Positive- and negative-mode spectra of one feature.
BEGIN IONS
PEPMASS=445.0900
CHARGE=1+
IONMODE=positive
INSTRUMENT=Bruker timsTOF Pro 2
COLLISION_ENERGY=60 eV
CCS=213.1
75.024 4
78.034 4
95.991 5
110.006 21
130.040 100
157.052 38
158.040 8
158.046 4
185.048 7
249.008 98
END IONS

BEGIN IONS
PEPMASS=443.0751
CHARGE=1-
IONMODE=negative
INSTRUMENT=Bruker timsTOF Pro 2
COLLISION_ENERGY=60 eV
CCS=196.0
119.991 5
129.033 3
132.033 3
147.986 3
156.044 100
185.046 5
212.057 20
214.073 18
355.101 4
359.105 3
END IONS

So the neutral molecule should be 444.0827 from 445.0900 as [M+H]+, 444.0824 from 443.0751 as [M-H]-.
formula	C16H15F3N6O4S
fragments	from the [M+H]+ precursor, 249.008 C9H5N4O3S+; 110.006 C5H4NS+; 78.034 C5H4N+
smiles	N1c2ncnn2-c2ccc(C(=O)N(C)C3CCN(CC(F)(F)F)C3=O)cc2S1(=O)=O
